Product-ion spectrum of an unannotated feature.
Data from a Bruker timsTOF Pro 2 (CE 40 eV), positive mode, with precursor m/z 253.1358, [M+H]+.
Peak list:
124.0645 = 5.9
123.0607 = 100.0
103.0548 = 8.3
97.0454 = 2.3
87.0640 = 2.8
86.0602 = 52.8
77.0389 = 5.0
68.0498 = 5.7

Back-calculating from [M+H]+, 253.1358 - 1.0073 yields a neutral mass of 252.1285 Da.
Formula: C13H17FN2O2, +4.4 ppm, RDBE 6 (one of 12 candidates at 10 ppm).
How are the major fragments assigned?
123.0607 C8H8F+, loss of C5H10N2O2
103.0548 C8H7+, loss of C5H11FN2O2
86.0602 C4H8NO+, loss of C9H10FNO
77.0389 C6H5+, loss of C7H13FN2O2; phenyl
68.0498 C4H6N+, loss of C9H12FNO2
Which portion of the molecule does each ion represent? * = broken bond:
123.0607 *Cc1ccc(F)c(C)c1
103.0548 *Cc1ccc(*)c(C)c1
86.0602 *C1CC(O)CN1
68.0498 *C1CNC(*)C1
Pretty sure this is N-[(4-fluoro-3-methylphenyl)methyl]-4-hydroxypyrrolidine-2-carboxamide, C13H17FN2O2, SMILES Cc1cc(CNC(=O)C2CC(O)CN2)ccc1F.
Similar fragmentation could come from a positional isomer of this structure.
